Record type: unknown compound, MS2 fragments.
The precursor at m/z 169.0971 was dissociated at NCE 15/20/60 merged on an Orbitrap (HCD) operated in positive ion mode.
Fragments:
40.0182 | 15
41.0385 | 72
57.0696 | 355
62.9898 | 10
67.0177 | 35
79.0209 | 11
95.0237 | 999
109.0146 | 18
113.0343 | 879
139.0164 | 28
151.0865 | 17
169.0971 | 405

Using [M+H]+, the arithmetic 169.0971 - 1.0073 gives 168.0898 Da for M.
Nothing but C8H12N2O2 fits inside 5 ppm (-0.3 ppm off, RDBE 4).
Observed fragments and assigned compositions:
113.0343 C4H5N2O2+, loss of butene (C4H8)
95.0237 C4H3N2O+, loss of C4H10O
57.0696 C4H9+, loss of C4H4N2O2; butyl cation
41.0385 C3H5+, loss of C5H8N2O2
Fragment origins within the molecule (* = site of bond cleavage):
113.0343 *n1nccc1C(=O)O
95.0237 *C(=O)c1ccnn1*
57.0696 *CC(C)C
Assigned: 1-ISOBUTYL-1H-PYRAZOLE-5-CARBOXYLIC ACID / C8H12N2O2 / CC(C)Cn1nccc1C(=O)O
